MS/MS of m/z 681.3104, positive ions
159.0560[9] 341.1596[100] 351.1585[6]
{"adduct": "[2M+H]+", "formula": "C16H19F3N4O", "precursor_ion": "C32H39F6N8O2+", "instrument": "Bruker timsTOF Pro 2", "collision_energy": "20/40/60 eV combined", "ccs": "258.7"}
